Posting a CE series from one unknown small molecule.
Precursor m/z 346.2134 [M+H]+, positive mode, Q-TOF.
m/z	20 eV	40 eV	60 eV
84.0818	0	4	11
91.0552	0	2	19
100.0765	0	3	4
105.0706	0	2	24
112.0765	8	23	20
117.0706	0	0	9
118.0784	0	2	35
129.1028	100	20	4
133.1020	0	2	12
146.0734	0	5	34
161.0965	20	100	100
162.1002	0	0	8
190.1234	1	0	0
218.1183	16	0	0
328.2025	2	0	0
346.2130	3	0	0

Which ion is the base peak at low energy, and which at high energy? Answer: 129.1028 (C6H13N2O+) and 161.0965 (C11H13O+), respectively.
Q: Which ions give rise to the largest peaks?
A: 218.1183 C13H16NO2+, 161.0965 C11H13O+, 133.1020 C10H13+, 129.1028 C6H13N2O+, 118.0784 C9H10+, 112.0765 C6H10NO+, 84.0818 C5H10N+
Q: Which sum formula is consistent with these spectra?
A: C19H27N3O3
Q: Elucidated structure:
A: CC1CN(C(=O)CNC(=O)c2ccc(C(C)(C)C)cc2)CC1C(N)=O
